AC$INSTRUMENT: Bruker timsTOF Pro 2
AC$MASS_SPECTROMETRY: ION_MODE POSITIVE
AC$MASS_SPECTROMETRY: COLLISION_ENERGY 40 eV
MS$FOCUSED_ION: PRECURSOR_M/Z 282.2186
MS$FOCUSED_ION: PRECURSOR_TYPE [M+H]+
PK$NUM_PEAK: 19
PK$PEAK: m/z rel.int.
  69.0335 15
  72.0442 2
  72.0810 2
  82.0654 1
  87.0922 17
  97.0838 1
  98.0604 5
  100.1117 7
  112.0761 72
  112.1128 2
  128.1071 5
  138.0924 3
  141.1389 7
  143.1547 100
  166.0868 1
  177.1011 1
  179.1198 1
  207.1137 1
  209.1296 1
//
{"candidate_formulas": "C12H28FN3O3 (-0.5 ppm), C8H27N9S (+1.1 ppm), C15H27N3O2 (+3.5 ppm); 6 CHNOPSFCl formulas within 10 ppm", "formula": "C15H27N3O2", "rdbe": "4", "smiles": "CC(C)CN1CCN(C(=O)C2CC(C)CC(=O)N2)CC1", "name": "(4S,6S)-4-methyl-6-[4-(2-methylpropyl)piperazine-1-carbonyl]piperidin-2-one"}
